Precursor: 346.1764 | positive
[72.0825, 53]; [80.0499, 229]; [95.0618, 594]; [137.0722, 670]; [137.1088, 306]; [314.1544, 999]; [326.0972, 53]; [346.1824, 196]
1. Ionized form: [M+H]+
2. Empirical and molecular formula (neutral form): C18H23N3O4
3. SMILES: O=C(OC)c1cccc(NC(=O)CCc2cnn(C)c2)c1OC(C)C
4. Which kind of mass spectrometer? Bruker timsTOF Pro 2
5. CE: 20/40/60 eV combined
6. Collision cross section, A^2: 257.3
